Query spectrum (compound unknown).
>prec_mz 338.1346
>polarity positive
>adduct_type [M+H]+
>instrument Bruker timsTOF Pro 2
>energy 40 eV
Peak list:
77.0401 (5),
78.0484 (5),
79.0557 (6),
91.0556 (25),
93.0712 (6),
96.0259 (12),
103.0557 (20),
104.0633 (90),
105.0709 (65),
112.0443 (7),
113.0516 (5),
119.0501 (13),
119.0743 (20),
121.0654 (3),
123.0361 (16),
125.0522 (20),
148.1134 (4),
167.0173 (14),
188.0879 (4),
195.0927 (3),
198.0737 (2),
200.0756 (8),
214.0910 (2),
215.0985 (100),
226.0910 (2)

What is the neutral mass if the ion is [M+H]+? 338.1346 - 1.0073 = 337.1273 Da.
10 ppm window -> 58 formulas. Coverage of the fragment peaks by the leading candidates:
C11H15F4N7O -0.3 ppm, 100%
C13H21F2N3O3S +0.5 ppm, 100%
C9H20FN9S2 +1.8 ppm, 99%
C17H24NO2PS +2.3 ppm, 100%
C16H20FN3O2S +3.8 ppm, 100%
Although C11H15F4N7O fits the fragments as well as C16H20FN3O2S does, the formula is C16H20FN3O2S (+3.8 ppm, RDBE 8).
Main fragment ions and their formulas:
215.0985 C13H12FN2+, loss of C3H9NO2S
200.0756 C9H14NO2S+, loss of C7H7FN2
167.0173 C8H7O2S+, loss of C8H14FN3
125.0522 C6H6FN2+, loss of C10H15NO2S
123.0361 C6H4FN2+, loss of C10H17NO2S
113.0516 C5H6FN2+, loss of C11H15NO2S
96.0259 C5H3FN+, loss of C11H18N2O2S
Fragment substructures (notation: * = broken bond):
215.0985 *Cc1ccc(CNc2ncccc2F)cc1
167.0173 *Cc1ccc(CS(*)(=O)=O)cc1
125.0522 *CNc1ncccc1F
123.0361 *CNc1ncccc1F
Structure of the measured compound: 1-(4-{[(3-fluoropyridin-2-yl)amino]methyl}phenyl)-N-(propan-2-yl)methanesulfonamide, C16H20FN3O2S, CC(C)NS(=O)(=O)Cc1ccc(CNc2ncccc2F)cc1.
